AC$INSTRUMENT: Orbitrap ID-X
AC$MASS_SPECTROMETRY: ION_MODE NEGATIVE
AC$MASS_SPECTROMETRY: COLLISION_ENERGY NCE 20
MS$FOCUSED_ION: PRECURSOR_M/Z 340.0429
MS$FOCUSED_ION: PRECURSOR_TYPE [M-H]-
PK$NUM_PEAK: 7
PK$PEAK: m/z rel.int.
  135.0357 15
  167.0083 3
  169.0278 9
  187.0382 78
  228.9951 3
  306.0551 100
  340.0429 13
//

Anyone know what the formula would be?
C13H13ClFN5OS
What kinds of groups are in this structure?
amide; aniline nitrogen; benzene ring; pyrazole; aryl fluoride; aryl chloride
What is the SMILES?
Cc1c(Cl)c(C(=O)NNC(=S)Nc2ccc(F)cc2)nn1C
